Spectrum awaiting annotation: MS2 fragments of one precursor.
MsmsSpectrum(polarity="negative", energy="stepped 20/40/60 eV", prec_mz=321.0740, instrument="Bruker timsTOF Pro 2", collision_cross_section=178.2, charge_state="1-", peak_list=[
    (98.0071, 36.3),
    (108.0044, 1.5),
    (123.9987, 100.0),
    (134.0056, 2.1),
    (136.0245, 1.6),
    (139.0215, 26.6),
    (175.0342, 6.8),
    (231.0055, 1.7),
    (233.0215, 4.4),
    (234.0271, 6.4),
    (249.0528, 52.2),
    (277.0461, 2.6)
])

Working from [M-H]-: M = 321.0740 + 1.0073 = 322.0813 Da.
Exam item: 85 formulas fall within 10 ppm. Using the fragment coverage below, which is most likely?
C15H18N2O2S2 +1.0 ppm, 100%
C12H19FN2O3S2 -2.6 ppm, 100%
C10H13F3N6OS -3.4 ppm, 98%
C10H19ClF3N2O2P -3.7 ppm, 100%
C12H16F2N2O4S +4.3 ppm, 100%
Coverage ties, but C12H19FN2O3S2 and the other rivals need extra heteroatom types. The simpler C15H18N2O2S2 is right (+1.0 ppm; RDBE 8).
Product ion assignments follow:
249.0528 C12H13N2S2-, loss of C3H4O2
139.0215 C7H7OS-, loss of C8H10N2OS
123.9987 C6H4OS-, loss of C9H13N2OS
98.0071 C4H4NS-, loss of C11H13NO2S
Fragment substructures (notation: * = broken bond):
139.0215 *Oc1ccc(SC)cc1
123.9987 *Oc1ccc(S*)cc1
98.0071 *c1cnc(C)s1
Annotation: CSc1ccc(OC(C)C(=O)NCc2cnc(C)s2)cc1, C15H18N2O2S2
